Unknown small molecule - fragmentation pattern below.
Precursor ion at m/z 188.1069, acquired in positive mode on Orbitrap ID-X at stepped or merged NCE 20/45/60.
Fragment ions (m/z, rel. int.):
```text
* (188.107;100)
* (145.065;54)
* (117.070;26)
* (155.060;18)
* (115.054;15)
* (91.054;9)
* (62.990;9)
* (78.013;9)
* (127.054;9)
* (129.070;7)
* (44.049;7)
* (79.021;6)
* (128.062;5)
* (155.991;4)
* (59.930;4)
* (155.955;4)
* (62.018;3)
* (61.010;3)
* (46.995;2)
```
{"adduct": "[M+H-H2O]+", "neutral_mass": "205.1103", "precursor_ion": "C12H14NO+", "fragments": "145.065 C10H9O+; 129.070 C10H9+; 128.062 C10H8+; 127.054 C10H7+; 117.070 C9H9+; 115.054 C9H7+; 91.054 C7H7+; 44.049 C2H6N+", "diagnostic_ions": "91.054 = benzyl/tropylium", "formula": "C12H15NO2", "rdbe": "6", "groups": "carboxylic acid, tertiary amine, benzene ring, pyrrolidine", "smiles": "CN1CC(C(=O)O)C(c2ccccc2)C1"}
